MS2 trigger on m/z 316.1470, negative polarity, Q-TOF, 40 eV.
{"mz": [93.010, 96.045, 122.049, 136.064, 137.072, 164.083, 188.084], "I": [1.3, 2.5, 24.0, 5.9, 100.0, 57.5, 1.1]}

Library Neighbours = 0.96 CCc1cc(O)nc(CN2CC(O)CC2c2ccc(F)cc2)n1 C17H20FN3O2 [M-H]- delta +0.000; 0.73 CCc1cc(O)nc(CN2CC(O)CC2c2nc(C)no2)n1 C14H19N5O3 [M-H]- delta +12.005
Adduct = [M-H]-
Formula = C17H20FN3O2
Smiles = CCc1cc(O)nc(CN2CC(O)CC2c2cccc(F)c2)n1
